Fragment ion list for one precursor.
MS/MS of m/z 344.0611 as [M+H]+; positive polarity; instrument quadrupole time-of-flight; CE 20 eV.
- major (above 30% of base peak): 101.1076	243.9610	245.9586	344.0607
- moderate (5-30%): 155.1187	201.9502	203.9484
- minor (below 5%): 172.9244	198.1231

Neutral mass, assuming [M+H]+: 344.0611 - 1.0073 = 343.0538 Da.
Elemental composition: C13H18BrN3O3, +2.0 ppm, RDBE 6.
Annotated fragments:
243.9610 C8H7BrNO3+, loss of C5H12N2
201.9502 C6H5BrNO2+, loss of C7H14N2O
172.9244 C5H2BrO2+, loss of C8H17N3O
155.1187 C8H15N2O+, loss of C5H4BrNO2
101.1076 C5H13N2+, loss of C8H6BrNO3
Fragments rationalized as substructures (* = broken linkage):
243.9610 *C(=O)CCNC(=O)c1ccc(Br)o1
201.9502 *CNC(=O)c1ccc(Br)o1
172.9244 *C(=O)c1ccc(Br)o1
155.1187 *CCC(=O)N1CCN(C)CC1
The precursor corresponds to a C13H18BrN3O3 species with structure CN1CCN(C(=O)CCNC(=O)c2ccc(Br)o2)CC1.
